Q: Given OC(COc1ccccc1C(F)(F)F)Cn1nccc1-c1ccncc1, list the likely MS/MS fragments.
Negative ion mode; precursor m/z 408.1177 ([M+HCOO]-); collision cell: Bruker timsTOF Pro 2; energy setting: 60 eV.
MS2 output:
147.081 : 12
161.022 : 100 [C7H4F3O-]
162.037 : 6
